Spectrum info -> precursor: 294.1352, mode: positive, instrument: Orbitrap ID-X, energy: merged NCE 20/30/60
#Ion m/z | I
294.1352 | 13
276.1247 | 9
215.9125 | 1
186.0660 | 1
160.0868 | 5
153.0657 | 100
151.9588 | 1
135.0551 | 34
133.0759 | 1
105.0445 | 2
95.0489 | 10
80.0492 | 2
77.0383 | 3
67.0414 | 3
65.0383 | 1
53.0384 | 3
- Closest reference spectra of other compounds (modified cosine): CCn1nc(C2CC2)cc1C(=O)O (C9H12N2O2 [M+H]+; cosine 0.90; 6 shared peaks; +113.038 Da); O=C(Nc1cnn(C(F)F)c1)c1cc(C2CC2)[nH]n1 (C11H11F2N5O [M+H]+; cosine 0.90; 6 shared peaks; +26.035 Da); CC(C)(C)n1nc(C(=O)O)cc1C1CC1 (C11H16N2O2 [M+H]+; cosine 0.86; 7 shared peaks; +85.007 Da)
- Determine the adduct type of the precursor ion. [M+H]+
- what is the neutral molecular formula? C16H15N5O
- Total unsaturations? 12
- What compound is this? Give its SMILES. O=C(Nc1cccc(-c2ccn[nH]2)c1)c1n[nH]c2c1CCC2
